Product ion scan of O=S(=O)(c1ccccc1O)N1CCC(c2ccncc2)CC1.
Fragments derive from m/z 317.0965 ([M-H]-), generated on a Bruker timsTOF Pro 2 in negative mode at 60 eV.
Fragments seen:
data = [(79.9568, 68), (92.0258, 226), (93.0339, 389), (108.0208, 999)]
Ion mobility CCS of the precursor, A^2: 181.6
